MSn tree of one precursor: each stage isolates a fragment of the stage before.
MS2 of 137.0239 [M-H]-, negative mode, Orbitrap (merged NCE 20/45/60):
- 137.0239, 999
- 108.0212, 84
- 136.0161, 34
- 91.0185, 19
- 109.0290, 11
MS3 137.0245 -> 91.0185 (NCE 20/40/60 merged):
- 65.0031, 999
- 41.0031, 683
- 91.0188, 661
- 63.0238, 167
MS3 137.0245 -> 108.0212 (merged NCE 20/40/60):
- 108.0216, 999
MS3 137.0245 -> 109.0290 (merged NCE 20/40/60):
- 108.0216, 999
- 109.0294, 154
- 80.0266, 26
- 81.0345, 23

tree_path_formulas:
C7H5O3- -(CH2O2)-> C6H3O-
C7H5O3- -(CHO)-> C6H4O2-
C7H5O3- -(CO)-> C6H5O2-
Formula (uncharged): C7H6O3. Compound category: Organooxygen compounds / Carbonyl compounds. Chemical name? 3,4-Dihydroxybenzaldehyde. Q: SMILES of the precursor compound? O=Cc1ccc(O)c(O)c1.
